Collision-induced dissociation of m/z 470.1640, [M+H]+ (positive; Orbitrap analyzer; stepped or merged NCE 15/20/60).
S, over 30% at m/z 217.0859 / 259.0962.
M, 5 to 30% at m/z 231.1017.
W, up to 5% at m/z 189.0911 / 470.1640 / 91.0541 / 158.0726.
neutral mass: 469.1559
precursor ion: C25H28NO6S+
fragments: 259.0962 C15H15O4+; 231.1017 C14H15O3+; 217.0859 C13H13O3+
diagnostic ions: 91.0541 = benzyl/tropylium
formula: C25H27NO6S
rdbe: 13
class: Carboxylic acids and derivatives
groups: carboxylic acid; amide; methoxy; thioether; benzene ring
smiles: c1ccccc1CSCC(NC(=O)CCc1c(C)c2ccc(OC)c(C)c2oc1=O)C(=O)O
name: EiM07-20368
